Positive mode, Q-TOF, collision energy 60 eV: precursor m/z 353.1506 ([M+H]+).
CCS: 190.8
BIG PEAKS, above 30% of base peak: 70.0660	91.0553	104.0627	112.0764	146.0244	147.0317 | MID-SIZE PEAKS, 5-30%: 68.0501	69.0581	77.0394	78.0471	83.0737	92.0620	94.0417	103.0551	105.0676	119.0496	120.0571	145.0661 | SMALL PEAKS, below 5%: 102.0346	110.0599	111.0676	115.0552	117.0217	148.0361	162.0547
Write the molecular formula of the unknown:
C20H20N2O4
SMILES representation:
COc1cc(C#N)ccc1OCC(=O)N1CCC(Oc2ccccc2)C1
What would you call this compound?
3-methoxy-4-[2-oxo-2-(3-phenoxypyrrolidin-1-yl)ethoxy]benzonitrile
